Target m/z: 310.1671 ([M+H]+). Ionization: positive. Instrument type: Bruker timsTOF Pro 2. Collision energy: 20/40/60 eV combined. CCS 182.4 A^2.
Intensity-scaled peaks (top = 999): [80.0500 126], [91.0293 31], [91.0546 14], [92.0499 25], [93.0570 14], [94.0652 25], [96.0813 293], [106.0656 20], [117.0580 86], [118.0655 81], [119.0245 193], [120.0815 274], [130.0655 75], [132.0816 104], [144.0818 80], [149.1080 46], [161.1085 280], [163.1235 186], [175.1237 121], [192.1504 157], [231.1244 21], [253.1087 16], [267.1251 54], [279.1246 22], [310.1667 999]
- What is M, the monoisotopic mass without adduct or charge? 309.1590
- What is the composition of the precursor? C17H20N5O+
- Product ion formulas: 161.1085 C10H13N2+, 120.0815 C8H10N+, 96.0813 C6H10N+
- m/z 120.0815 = C8H10N+
- Lost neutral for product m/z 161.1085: C7H7N3O
- Candidate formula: C17H19N5O
- How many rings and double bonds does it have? 11
- Groups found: amide, tertiary amine, nitrile, pyridine, pyrrolidine
- Suggested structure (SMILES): c1ncccc1C1C(CNC(=O)c2cc(C#N)c[nH]2)CCN1C
